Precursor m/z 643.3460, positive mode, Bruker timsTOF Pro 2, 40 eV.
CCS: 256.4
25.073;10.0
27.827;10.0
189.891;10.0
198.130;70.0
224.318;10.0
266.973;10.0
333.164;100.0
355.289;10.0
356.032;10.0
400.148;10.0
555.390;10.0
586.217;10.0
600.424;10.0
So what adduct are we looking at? [2M+Na]+
Mass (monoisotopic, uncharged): 310.1794
Formula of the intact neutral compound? C18H22N4O
What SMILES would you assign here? Cc1nccc(NC(=O)N2CCCC2c2cccc(C)c2C)n1
